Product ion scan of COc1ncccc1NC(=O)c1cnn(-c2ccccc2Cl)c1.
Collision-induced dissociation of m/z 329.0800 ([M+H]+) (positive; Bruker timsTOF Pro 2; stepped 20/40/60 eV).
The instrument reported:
110.048=3 111.000=8 114.034=5 115.041=3 118.029=3 123.000=4 138.011=8 141.045=5 142.053=13 150.011=12 163.007=3 170.048=4 177.022=5 178.006=4 179.012=5 205.017=100 329.081=65
CCS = 182.9
